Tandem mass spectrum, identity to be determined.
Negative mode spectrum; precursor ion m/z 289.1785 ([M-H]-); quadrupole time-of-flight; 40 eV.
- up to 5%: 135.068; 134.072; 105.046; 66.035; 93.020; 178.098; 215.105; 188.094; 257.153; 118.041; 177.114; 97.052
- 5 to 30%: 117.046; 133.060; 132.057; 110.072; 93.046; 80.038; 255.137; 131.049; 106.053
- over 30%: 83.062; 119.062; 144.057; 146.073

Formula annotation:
C14H22N6O
Groups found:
methoxy; tertiary amine; pyrrolidine; imidazole
Which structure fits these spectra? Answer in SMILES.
CCCn1ncnc1CN1CC(OC)CC1c1ncc[nH]1
